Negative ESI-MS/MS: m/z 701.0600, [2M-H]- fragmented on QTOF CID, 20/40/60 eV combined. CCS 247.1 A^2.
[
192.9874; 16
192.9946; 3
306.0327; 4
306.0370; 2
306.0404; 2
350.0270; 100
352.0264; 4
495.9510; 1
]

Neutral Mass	351.0332
Formula	C16H14ClNO4S
Smiles	C1COC(C(=O)O)CN1C(=O)c1ccc(-c2ccc(Cl)cc2)s1
